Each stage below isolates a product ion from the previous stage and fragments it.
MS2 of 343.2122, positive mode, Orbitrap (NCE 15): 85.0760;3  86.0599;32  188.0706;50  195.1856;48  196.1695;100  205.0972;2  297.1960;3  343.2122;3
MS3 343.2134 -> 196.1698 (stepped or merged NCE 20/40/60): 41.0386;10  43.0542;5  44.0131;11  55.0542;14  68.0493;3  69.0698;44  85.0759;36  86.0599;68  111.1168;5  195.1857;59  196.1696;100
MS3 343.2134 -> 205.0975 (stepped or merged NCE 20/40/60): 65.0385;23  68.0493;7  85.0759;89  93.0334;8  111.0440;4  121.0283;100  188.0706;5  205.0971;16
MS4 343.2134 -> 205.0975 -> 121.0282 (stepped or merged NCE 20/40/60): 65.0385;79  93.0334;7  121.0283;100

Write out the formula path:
C19H27N4O2+ -(C7H5N3O)-> C12H22NO+
adduct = [M+H]+
formula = C19H26N4O2
smiles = n1nn(CCCC(=O)NC2CCCC(C)C2C)c(=O)c2ccccc12
